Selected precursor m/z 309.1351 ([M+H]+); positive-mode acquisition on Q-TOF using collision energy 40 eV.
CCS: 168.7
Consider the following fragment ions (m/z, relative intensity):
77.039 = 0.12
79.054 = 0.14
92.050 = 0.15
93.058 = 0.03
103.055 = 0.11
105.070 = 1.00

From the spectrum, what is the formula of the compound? C17H16N4O2. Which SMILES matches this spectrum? O=C(OCCc1ccccc1)c1cn(Cc2cccnc2)nn1.
